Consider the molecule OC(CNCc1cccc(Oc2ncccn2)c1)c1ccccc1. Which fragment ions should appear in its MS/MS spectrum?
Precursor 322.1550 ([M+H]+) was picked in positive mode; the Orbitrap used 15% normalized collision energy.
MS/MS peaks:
above 30% of base peak at m/z 185.0709,304.1445,322.1547.
5-30% at m/z 287.1180.
below 5% at m/z 120.0806,275.1185.
